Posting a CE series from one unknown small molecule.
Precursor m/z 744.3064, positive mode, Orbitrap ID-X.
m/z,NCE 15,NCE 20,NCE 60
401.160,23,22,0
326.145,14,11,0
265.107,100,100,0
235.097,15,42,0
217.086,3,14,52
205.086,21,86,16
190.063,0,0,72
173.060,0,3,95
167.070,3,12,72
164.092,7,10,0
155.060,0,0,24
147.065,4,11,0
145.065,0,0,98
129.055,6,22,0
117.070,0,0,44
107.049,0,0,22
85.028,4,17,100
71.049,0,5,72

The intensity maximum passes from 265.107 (C14H17O5+) at low energy to 85.028 (C4H5O2+) at high energy.
{"adduct": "[M+NH4]+", "fragments": "401.160 C22H25O7+, 265.107 C14H17O5+, 235.097 C13H15O4+, 217.086 C13H13O3+, 205.086 C12H13O3+, 190.063 C11H10O3+, 173.060 C11H9O2+, 167.070 C9H11O3+", "formula": "C34H46O17", "class": "Lignans, neolignans and related compounds > Lignan glycosides", "smiles": "COc1cc(C2OCC3C(c4cc(OC)c(OC5OC(CO)C(O)C(O)C5OC5OC(C)C(O)C(O)C5O)c(OC)c4)OCC23)cc(OC)c1O"}
